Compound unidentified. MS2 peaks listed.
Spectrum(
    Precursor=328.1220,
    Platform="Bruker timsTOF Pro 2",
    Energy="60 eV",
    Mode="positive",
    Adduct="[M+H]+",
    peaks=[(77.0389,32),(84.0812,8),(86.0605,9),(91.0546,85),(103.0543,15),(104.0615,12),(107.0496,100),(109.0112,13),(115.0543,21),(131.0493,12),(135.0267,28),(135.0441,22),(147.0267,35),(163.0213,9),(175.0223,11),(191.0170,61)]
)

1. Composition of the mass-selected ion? C15H22NO5S+
2. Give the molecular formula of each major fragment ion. 191.0170 C10H7O2S+; 147.0267 C9H7S+; 135.0267 C8H7S+; 115.0543 C9H7+; 104.0615 C8H8+; 103.0543 C8H7+; 91.0546 C7H7+; 77.0389 C6H5+
3. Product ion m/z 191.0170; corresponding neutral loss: C5H15NO3
4. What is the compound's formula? C15H21NO5S
5. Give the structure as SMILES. CC(C)c1ccc(C(=O)O)cc1S(=O)(=O)N1CCC(O)C1C
